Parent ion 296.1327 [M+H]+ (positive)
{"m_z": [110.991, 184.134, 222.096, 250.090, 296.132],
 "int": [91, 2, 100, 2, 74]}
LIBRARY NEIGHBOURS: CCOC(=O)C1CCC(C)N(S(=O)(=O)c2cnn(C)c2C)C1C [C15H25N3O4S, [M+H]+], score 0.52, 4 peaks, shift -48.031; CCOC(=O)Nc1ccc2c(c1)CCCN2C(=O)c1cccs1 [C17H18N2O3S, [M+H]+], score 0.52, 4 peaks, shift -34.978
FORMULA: C15H21NO3S
SMILES: CCOC(=O)C1(C(C)C)CCN(C(=O)c2ccsc2)C1
NAME: ethyl 3-(propan-2-yl)-1-(thiophene-3-carbonyl)pyrrolidine-3-carboxylate
INSTRUMENT: Bruker timsTOF Pro 2
COLLISION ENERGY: 20 eV
